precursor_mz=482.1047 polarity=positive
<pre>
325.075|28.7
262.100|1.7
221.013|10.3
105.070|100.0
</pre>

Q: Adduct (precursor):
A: [M+H]+
Q: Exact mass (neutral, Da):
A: 481.0975
Q: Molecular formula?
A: C23H20ClN5O3S
Q: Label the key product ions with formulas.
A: 325.075 C16H13N4O2S+, 221.013 C8H5N4O2S+, 105.070 C8H9+
Q: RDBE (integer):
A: 16
Q: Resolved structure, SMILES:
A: COc1ccc(NC(=O)CSc2nc3nccnc3c(=O)n2Cc2ccc(C)cc2)cc1Cl
Q: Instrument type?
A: Orbitrap ID-X
Q: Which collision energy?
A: 20% (normalized)
